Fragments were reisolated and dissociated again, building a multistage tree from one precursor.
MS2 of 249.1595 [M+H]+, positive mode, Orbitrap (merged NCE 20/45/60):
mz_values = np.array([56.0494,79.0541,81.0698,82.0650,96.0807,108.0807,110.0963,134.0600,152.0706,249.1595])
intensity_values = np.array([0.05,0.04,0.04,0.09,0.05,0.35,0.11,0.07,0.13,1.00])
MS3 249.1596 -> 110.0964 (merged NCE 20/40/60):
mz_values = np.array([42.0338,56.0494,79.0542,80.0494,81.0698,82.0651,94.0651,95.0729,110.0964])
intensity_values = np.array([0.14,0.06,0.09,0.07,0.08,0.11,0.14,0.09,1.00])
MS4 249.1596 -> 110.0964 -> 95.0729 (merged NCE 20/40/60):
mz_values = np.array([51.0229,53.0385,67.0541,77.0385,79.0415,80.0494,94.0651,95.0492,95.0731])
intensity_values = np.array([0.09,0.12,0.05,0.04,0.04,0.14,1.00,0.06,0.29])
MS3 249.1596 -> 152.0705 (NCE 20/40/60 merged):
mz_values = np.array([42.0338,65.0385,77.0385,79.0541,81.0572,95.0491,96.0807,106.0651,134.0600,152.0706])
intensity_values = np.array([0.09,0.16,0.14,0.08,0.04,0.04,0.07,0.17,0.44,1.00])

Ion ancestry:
C14H21N2O2+ -(C7H9NO2)-> C7H12N+ -(CH3)-> C6H9N+
C14H21N2O2+ -(C6H11N)-> C8H10NO2+
1. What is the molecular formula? C14H20N2O2
2. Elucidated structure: Cc1cc(C(=O)O)c(C)n1C1CN2CCC1CC2
